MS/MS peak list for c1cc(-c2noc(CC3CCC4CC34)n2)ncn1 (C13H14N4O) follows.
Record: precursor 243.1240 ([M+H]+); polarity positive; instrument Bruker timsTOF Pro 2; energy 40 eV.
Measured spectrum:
67.055; 78
77.039; 84
79.055; 353
80.038; 44
81.070; 691
93.070; 42
95.086; 197
106.041; 90
121.052; 90
122.036; 1000
162.055; 43
243.124; 53
Ion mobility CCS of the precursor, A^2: 159.6
